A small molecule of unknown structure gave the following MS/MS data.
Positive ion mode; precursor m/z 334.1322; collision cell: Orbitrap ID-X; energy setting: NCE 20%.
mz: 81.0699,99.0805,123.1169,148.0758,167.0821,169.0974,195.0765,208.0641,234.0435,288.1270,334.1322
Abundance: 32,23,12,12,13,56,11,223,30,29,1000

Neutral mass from [M+H]+: 334.1322 - 1.0073 = 333.1249 Da.
26 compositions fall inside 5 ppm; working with C17H20ClN3O2 (+1.6 ppm; RDBE 9).
My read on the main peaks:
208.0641 C10H11ClN3+, loss of C7H10O2
81.0699 C6H9+, loss of C11H12ClN3O2
This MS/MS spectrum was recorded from Cc1cc(NC(=O)C2CCC(C)(C)O2)n(-c2ccc(Cl)cc2)n1, which has the formula C17H20ClN3O2.
